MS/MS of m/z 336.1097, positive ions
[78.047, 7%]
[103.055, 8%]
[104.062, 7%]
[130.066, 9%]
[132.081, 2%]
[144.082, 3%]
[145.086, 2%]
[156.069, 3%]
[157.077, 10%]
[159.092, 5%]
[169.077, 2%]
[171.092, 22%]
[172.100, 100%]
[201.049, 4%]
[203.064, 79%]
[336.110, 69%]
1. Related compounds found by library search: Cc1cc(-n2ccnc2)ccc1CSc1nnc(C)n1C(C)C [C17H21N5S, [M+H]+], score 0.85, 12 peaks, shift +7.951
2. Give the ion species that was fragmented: [M+H]+
3. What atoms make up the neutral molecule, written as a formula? C15H15F2N5S
4. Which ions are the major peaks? 203.064 C11H11N2S+, 171.092 C11H11N2+, 159.092 C10H11N2+, 157.077 C10H9N2+, 103.055 C8H7+
5. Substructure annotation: thioether, benzene ring, imidazole
6. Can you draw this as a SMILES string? c1c(-n2ccnc2)ccc(CSc2nnc(C(F)F)n2C)c1C
7. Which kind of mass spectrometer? Bruker timsTOF Pro 2
8. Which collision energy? 20/40/60 eV combined
9. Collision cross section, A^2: 176.2
